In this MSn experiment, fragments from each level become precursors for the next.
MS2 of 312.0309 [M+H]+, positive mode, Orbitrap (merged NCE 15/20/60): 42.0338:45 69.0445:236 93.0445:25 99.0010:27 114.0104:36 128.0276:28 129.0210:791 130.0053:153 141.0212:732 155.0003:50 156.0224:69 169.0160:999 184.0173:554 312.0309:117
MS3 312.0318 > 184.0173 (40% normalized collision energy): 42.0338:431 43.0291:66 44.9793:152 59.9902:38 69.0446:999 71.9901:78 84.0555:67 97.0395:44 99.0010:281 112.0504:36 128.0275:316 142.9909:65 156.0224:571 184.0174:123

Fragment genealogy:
C11H11ClN5O2S+ -(C5H5ClN2)-> C6H6N3O2S+
1. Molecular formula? C11H10ClN5O2S
2. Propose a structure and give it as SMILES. Cc1n[nH]c(SCC(=O)Nc2ccc(Cl)cn2)nc1=O
